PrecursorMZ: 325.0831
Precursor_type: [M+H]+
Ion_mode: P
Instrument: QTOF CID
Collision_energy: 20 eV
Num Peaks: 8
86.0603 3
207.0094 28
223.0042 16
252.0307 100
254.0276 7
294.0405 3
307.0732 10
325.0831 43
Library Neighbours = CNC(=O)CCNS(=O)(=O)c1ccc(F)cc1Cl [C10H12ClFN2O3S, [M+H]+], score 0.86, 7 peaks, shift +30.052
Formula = C12H15F3N2O3S
Groups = amide, sulfonamide, benzene ring, trifluoromethyl
Smiles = FC(F)(F)Cc1ccc(S(=O)(=O)NCCC(=O)NC)cc1
